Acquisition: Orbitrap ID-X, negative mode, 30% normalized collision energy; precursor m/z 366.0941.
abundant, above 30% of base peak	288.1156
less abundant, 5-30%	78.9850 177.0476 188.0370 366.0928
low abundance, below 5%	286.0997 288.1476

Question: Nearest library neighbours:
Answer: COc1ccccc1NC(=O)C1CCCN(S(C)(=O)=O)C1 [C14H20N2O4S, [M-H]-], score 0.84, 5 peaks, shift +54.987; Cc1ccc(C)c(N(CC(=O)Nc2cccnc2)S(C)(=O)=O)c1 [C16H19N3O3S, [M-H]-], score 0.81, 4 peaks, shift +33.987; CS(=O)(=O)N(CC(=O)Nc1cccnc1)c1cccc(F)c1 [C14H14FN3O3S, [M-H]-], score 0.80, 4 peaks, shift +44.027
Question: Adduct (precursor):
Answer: [M-H]-
Question: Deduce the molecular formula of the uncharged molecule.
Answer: C16H21N3O3S2
Question: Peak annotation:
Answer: 288.1156 C15H18N3OS-, 286.0997 C15H16N3OS-, 188.0370 C7H10NO3S-, 177.0476 C9H9N2S-, 78.9850 CH3O2S-
Question: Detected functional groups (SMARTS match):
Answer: amide, sulfonamide, benzene ring, piperidine, thiazole
Question: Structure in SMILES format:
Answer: Cc1cc(C)c2sc(NC(=O)C3CCCCN3S(C)(=O)=O)nc2c1
